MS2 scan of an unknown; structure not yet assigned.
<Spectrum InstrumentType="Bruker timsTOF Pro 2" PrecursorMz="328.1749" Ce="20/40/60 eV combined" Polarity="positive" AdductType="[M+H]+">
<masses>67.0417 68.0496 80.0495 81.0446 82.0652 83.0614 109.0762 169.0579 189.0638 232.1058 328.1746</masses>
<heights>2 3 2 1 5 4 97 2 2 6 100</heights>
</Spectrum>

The [M+H]+ assignment implies a neutral mass of 328.1749 - 1.0073 = 327.1676 Da.
10 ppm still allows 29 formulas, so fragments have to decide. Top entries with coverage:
C15H20F3N5 +1.7 ppm, 100%
C17H21N5O2 -5.8 ppm, 100%
C12H21N7O4 +6.5 ppm, 100%
The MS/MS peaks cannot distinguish C15H20F3N5 from C17H21N5O2. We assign C15H20F3N5 (+1.7 ppm error, RDBE 7).
Interpreting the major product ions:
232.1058 C10H13F3N3+, loss of C5H8N2
109.0762 C6H9N2+, loss of C9H12F3N3
83.0614 C4H7N2+, loss of C11H14F3N3
82.0652 C5H8N+, loss of C10H13F3N4
Match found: C15H20F3N5 / Cn1cc(CCN2CCCC(c3cc(C(F)(F)F)[nH]n3)C2)cn1
